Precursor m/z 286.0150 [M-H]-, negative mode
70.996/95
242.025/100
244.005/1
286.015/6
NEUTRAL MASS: 287.0228
CANDIDATE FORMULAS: C12H8F3NO2S (-1.8 ppm), C11H11Cl2N3O2 (-1.9 ppm), C9H6F5NO4 (+2.0 ppm), C8H15FNO3PS2 (+2.7 ppm); 19 CHNOPSFCl formulas within 5 ppm
FORMULA: C12H8F3NO2S
FRAGMENTS: 242.025 C11H7F3NS-
SMILES: O=C(O)Cc1csc(-c2cccc(C(F)(F)F)c2)n1
INSTRUMENT: Orbitrap ID-X
COLLISION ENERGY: merged NCE 15/20/60
